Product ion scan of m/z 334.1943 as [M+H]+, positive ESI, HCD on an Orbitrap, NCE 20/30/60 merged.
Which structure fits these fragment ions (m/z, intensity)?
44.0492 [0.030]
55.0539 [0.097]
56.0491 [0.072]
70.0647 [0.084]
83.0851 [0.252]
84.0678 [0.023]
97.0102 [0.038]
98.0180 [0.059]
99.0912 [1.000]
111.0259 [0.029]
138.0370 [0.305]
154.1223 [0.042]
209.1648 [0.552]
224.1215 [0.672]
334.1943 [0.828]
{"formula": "C18H27N3OS", "smiles": "C1CCCC1CC(=O)N1CCN(Cc2nc(C3CC3)cs2)CC1"}
